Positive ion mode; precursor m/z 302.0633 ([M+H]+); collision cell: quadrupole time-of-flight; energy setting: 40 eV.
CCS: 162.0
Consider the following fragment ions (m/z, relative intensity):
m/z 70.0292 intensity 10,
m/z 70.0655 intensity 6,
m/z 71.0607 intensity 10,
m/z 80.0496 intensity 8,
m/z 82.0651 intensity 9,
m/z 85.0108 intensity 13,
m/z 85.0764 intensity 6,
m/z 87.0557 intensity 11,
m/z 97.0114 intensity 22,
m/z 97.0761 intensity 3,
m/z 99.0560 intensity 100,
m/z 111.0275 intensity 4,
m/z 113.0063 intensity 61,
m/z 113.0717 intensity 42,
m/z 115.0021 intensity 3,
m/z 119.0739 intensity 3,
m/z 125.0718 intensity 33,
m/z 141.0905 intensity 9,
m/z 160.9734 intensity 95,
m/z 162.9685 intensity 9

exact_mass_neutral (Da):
301.0555
What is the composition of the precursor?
C11H16N3O3S2+
What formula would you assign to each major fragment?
160.9734 C5H5O2S2+; 125.0718 C6H9N2O+; 113.0717 C5H9N2O+; 99.0560 C4H7N2O+; 97.0114 C5H5S+; 87.0557 C3H7N2O+; 85.0108 C4H5S+; 70.0292 C3H4NO+
Fragment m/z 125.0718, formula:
C6H9N2O+
Mass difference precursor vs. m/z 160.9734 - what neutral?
C6H11N3O
Molecular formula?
C11H15N3O3S2
How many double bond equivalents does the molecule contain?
6
Groups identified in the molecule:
sulfonamide; urea; thiophene
Proposed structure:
Cc1ccc(S(=O)(=O)N2CC(N3CCNC3=O)C2)s1
What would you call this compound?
1-{1-[(5-methylthiophen-2-yl)sulfonyl]azetidin-3-yl}imidazolidin-2-one
